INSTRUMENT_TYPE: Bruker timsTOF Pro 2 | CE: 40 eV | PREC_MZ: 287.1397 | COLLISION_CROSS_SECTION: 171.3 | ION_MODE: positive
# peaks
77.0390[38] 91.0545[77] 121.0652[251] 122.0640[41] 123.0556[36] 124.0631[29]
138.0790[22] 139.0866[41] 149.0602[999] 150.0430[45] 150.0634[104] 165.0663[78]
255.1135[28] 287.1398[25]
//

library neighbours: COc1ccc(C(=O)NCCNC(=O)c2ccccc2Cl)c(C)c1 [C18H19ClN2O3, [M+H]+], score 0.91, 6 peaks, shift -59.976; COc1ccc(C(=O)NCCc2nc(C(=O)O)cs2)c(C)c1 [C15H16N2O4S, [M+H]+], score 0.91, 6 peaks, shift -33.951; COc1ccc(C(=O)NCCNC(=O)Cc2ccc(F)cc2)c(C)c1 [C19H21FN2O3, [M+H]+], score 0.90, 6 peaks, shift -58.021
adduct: [M+H]+
formula: C16H18N2O3
precursor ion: C16H19N2O3+
smiles: COc1ccc(C(=O)Nc2ccc(OC)nc2C)c(C)c1
